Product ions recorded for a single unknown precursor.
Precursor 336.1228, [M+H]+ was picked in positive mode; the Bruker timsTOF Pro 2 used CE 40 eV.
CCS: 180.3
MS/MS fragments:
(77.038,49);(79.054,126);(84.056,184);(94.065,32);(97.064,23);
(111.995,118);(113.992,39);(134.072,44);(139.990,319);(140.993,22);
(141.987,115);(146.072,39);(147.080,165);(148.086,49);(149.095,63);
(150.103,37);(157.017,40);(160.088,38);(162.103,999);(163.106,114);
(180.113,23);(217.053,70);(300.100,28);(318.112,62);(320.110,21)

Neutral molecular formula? C15H18ClN5O2
Structure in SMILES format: Cn1cnnc1C1CC(O)C(CNC(=O)c2cncc(Cl)c2)C1
